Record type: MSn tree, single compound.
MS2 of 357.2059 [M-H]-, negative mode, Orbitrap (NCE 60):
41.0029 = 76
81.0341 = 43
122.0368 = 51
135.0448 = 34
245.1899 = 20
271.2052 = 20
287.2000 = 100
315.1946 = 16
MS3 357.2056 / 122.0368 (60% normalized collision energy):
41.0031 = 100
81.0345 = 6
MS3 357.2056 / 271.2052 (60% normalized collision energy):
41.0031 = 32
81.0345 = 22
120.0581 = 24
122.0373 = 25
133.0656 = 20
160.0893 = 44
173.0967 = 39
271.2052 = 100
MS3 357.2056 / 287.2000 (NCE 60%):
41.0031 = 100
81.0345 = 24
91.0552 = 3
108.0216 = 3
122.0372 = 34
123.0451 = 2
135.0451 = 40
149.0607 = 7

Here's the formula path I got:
C22H29O4-, minus C15H23O2 gives C7H6O2-
formula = C22H30O4
class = Benzenediols
smiles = Oc1cc(O)cc(CCCCCCCCCCc2cc(O)cc(O)c2)c1
